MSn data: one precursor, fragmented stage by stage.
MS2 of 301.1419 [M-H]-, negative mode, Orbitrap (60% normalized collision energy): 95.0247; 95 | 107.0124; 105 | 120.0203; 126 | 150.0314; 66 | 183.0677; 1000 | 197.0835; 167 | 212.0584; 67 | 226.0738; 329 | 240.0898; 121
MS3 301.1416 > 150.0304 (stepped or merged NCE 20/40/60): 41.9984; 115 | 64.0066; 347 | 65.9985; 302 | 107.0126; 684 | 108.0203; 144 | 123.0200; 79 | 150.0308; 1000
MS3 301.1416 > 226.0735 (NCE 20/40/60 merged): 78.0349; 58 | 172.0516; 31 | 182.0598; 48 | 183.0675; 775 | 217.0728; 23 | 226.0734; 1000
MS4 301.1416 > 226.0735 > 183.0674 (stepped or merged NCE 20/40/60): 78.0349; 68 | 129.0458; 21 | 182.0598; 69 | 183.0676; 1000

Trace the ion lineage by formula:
C14H17N6O2- -(C3H9NO)-> C11H8N5O- -(CHNO)-> C10H7N4-
formula	C14H18N6O2
smiles	CCn1nccc1CN(CCO)c1ncnc2onc(C)c12
